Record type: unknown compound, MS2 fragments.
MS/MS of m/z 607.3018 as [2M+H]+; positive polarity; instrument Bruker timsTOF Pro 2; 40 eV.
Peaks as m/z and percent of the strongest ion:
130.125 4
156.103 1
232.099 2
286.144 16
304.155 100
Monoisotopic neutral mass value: 303.1471. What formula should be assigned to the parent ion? C34H43N2O8+. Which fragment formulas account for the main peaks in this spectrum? 304.155 C17H22NO4+, 286.144 C17H20NO3+. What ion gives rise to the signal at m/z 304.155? C17H22NO4+. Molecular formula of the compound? C17H21NO4. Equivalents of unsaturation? 8. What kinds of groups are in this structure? lactone, amide, benzene ring. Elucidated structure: CC1(C)CN(C(=O)CC2OC(=O)c3ccccc32)CCCO1. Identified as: 3-[2-(2,2-dimethyl-1,4-oxazepan-4-yl)-2-oxoethyl]-1,3-dihydro-2-benzofuran-1-one.
